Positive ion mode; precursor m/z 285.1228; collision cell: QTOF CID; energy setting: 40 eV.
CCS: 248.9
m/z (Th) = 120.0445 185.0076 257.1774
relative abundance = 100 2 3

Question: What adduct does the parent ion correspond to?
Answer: [M+H]+
Question: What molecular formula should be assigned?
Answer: C16H16N2O3
Question: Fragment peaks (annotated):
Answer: 120.0445 C7H6NO+
Question: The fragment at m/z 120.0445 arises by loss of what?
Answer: C9H11NO2
Question: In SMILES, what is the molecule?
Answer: COCC(=O)Nc1ccc(C(=O)Nc2ccccc2)cc1
